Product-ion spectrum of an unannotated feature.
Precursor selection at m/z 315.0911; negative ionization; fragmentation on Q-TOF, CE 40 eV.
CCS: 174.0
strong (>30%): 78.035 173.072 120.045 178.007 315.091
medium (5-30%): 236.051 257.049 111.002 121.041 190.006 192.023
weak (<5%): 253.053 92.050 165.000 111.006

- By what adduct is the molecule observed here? [M-H]-
- Neutral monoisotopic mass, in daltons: 316.0979
- Parent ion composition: C17H16ClN2O2-
- Major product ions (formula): 257.049 C14H10ClN2O-; 236.051 C12H11ClNO2-; 178.007 C9H5ClNO-; 173.072 C10H9N2O-; 78.035 C5H4N-
- m/z 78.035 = C5H4N-
- Which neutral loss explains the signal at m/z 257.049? C3H6O
- Composition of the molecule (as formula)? C17H17ClN2O2
- RDBE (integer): 10
- What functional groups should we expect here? amide; benzene ring; pyridine; aryl chloride
- Write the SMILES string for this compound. O=C(NC1(c2ccc(Cl)cc2)CCOCC1)c1cccnc1
